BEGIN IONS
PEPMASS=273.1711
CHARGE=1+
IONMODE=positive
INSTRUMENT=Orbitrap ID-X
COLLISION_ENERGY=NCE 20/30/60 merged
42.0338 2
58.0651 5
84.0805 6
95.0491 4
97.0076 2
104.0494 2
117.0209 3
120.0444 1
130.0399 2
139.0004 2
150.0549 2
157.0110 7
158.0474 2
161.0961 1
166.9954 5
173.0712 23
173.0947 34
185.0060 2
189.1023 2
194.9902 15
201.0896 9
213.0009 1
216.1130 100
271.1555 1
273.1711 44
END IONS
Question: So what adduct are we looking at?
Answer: [M+H]+
Question: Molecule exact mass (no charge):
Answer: 272.1637
Question: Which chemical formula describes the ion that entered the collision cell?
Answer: C15H21N4O+
Question: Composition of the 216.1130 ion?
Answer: C12H14N3O+
Question: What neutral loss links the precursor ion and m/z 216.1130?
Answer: C3H7N
Question: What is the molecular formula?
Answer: C15H20N4O
Question: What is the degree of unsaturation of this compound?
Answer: 8
Question: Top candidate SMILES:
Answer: COc1ccc2nc(N3CCN(C)CC3)c(C)nc2c1
